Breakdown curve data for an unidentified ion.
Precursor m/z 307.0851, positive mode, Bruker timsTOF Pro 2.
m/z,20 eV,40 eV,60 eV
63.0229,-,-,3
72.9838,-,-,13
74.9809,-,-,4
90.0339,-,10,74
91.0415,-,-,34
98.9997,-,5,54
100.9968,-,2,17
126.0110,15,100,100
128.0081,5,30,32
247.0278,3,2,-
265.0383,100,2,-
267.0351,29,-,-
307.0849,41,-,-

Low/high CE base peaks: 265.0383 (C12H10ClN2O3+) / 126.0110 (C6H5ClN+).
ADDUCT	[M+H]+
FRAGMENTS	265.0383 C12H10ClN2O3+; 126.0110 C6H5ClN+; 91.0415 C6H5N+; 90.0339 C6H4N+
FORMULA	C15H15ClN2O3
SMILES	CC(C)OC(=O)c1ccn(Cc2ccc(Cl)cn2)c(=O)c1
NAME	propan-2-yl 1-[(5-chloropyridin-2-yl)methyl]-2-oxo-1,2-dihydropyridine-4-carboxylate
